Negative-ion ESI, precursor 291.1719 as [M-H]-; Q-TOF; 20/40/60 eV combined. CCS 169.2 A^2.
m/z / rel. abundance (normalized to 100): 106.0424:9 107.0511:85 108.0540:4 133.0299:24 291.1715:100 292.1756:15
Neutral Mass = 292.1787
Precursor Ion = C16H23N2O3-
Fragments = 133.0299 C8H5O2-; 107.0511 C7H7O-; 106.0424 C7H6O-
Formula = C16H24N2O3
Rdbe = 6
Groups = amide, phenol, tertiary amine, benzene ring, morpholine
Smiles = C(NC(=O)Cc1ccccc1O)C(C)CN1CCOCC1
